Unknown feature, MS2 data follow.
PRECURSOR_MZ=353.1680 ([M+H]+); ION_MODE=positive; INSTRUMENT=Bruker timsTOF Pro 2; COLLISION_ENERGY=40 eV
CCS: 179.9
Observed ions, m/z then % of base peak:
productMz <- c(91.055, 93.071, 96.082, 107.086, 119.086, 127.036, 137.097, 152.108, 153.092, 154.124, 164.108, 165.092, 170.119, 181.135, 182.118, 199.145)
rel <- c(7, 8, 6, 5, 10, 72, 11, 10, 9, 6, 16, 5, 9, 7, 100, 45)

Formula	C18H22F2N2O3
Smiles	c1cc(CC(=O)N2CCC(C3OCCC3C(N)=O)CC2)c(F)cc1F
Name	(2R,3S)-2-{1-[2-(2,4-difluorophenyl)acetyl]piperidin-4-yl}oxolane-3-carboxamide
